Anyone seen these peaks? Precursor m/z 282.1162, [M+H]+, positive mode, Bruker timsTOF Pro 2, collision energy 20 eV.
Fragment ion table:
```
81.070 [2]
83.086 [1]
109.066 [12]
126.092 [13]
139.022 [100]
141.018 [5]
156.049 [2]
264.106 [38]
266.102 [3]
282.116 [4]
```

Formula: C14H19NO3S
Smiles: CCc1ccsc1C(=O)NC1CCCCC1C(=O)O
